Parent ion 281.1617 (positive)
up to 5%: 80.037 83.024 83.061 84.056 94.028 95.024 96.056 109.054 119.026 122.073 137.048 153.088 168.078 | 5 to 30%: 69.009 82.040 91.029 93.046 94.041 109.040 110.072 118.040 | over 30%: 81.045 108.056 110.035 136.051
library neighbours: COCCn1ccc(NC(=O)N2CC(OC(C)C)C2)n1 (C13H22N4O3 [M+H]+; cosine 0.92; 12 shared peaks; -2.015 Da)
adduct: [M+H]+
neutral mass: 280.1535
candidate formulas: C10H21FN4O4 (-0.9 ppm), C13H20N4O3 (+3.2 ppm), C11H22F2N4S (+3.9 ppm), C10H24N4O3S (-8.9 ppm), C13H23ClF2N2 (+9.4 ppm); 13 CHNOPSFCl formulas within 10 ppm
formula: C13H20N4O3
smiles: COCCn1ccc(NC(=O)C(=O)NCC2CCC2)n1
instrument: Bruker timsTOF Pro 2
collision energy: 60 eV
ccs: 170.8
